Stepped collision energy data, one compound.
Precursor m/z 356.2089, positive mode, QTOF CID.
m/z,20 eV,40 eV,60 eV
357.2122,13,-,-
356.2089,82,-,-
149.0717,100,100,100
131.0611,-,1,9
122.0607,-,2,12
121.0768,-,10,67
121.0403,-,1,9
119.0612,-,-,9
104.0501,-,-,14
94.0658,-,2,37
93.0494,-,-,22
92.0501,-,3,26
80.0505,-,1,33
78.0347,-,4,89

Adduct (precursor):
[M+H]+
Predicted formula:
C19H25N5O2
SMILES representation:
O=C(c1cccnc1N(C)C)N1CC2CCCC2(c2nnc(CC)o2)C1
